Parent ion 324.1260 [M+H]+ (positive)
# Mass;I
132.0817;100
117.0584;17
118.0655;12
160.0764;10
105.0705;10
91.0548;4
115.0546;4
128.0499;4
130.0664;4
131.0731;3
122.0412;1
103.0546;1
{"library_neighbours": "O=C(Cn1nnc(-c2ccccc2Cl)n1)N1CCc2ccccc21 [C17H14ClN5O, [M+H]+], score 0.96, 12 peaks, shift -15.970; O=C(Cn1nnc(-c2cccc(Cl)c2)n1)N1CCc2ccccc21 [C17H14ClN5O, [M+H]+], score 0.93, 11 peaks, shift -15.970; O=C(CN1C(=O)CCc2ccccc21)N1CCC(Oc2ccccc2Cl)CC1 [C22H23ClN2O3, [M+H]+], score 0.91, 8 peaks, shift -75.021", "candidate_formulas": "C17H14FN5O (+1.5 ppm), C17H22FNS2 (+3.0 ppm), C12H17N7O2S (+7.1 ppm); 46 CHNOPSFCl formulas within 10 ppm", "formula": "C17H14FN5O", "diagnostic_ions": "91.0548 = benzyl/tropylium", "rdbe": "13", "groups": "amide; benzene ring; aryl fluoride", "name": "1-(2,3-dihydro-1H-indol-1-yl)-2-[5-(3-fluorophenyl)-2H-1,2,3,4-tetrazol-2-yl]ethan-1-one", "smiles": "O=C(Cn1nnc(-c2cccc(F)c2)n1)N1CCc2ccccc21", "instrument": "Bruker timsTOF Pro 2", "collision_energy": "40 eV", "ccs": "180.6"}
